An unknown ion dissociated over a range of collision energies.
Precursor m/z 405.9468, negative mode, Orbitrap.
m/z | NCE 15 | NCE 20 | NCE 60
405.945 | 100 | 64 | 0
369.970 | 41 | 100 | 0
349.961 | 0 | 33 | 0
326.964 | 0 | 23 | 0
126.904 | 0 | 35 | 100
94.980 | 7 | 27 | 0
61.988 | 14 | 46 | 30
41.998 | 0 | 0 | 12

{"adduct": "[M+Cl]-", "formula": "C9H11FIN3O4", "name": "Fiacitabine", "smiles": "OCC1OC(n2cc(I)c(N)nc2=O)C(F)C1O"}
